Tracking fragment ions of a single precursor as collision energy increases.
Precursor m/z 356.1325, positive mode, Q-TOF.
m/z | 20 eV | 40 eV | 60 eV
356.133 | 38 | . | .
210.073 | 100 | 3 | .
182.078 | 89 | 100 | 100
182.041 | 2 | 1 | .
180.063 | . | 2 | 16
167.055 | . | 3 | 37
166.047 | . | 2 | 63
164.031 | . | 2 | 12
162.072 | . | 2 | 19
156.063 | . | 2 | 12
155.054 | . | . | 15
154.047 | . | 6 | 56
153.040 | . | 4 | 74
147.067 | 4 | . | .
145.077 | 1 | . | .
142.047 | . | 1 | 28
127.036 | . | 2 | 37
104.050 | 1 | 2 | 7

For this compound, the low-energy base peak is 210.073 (C11H10F2NO+) and the high-energy base peak is 182.078 (C10H10F2N+).
Question: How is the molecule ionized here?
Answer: [M+H]+
Question: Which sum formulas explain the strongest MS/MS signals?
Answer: 210.073 C11H10F2NO+; 182.078 C10H10F2N+; 180.063 C10H8F2N+; 167.055 C9H7F2N+; 166.047 C9H6F2N+; 164.031 C9H4F2N+; 156.063 C8H8F2N+; 155.054 C8H7F2N+
Question: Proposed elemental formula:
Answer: C18H15F2N5O
Question: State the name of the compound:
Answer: 1-(4,6-difluoro-2,3-dihydro-1H-indol-1-yl)-2-(5-phenyl-2H-1,2,3,4-tetrazol-2-yl)propan-1-one
Question: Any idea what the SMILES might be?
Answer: c1(F)cc(F)cc2c1CCN2C(=O)C(C)n1nnc(-c2ccccc2)n1
